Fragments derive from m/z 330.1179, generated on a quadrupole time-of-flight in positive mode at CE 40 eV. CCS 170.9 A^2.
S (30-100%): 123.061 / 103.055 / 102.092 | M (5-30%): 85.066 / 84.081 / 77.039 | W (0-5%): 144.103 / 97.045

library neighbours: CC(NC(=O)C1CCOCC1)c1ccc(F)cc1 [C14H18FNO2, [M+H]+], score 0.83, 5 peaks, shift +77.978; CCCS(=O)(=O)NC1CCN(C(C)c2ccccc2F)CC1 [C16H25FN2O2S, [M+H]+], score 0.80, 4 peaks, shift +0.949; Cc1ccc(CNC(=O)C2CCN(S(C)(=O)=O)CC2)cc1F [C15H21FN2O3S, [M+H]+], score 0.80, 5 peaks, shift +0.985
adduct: [M+H]+
neutral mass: 329.1097
formula: C15H20FNO4S
groups: amide; sulfone; benzene ring; aryl fluoride
smiles: CC(c1cccc(F)c1)S(=O)(=O)CC(=O)NCC1CCCO1
